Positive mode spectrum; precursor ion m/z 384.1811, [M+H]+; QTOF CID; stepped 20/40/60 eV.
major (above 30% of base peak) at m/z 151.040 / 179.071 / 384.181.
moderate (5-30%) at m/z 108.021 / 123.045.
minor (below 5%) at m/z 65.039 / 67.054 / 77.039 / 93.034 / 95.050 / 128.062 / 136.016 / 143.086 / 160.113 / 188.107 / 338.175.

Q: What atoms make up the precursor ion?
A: C22H26NO5+
Q: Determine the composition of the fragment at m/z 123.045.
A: C7H7O2+
Q: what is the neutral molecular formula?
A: C22H25NO5
Q: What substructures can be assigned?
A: carboxylic acid; amide; methoxy; benzene ring; piperidine
Q: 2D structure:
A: CCOc1ccc(C(=O)N2CCC(C(=O)O)(c3ccccc3)CC2)cc1OC
